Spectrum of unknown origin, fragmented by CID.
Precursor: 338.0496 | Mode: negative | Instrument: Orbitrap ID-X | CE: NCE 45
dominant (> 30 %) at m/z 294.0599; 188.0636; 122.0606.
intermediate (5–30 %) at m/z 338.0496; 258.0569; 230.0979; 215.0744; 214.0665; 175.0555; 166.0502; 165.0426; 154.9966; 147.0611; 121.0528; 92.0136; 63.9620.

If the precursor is [M-H]-, then M = 338.0496 + 1.0073 = 339.0569 Da.
Even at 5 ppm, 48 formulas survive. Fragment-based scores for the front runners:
C17H11FN3O2P -1.2 ppm, 81%
C13H16F3NO2S2 -1.7 ppm, 80%
C15H14FNO5S -2.3 ppm, 100%
C17H11FN3O2P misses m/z 166.0502; C15H14FNO5S gets it as C8H8NO3-.
Formula C15H14FNO5S matches the most product ion signal (-2.3 ppm, 9 rings plus double bonds).
Explaining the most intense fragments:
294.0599 C14H13FNO3S-, loss of carbon dioxide (CO2)
166.0502 C8H8NO3-, loss of C7H5FO2S
165.0426 C8H7NO3-, loss of C7H6FO2S
122.0606 C7H8NO-, loss of C8H5FO4S
121.0528 C7H7NO-, loss of C8H6FO4S
With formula C15H14FNO5S, the structure that explains the spectrum is COc1cc(NS(=O)(=O)c2cc(F)ccc2C)ccc1C(=O)O.
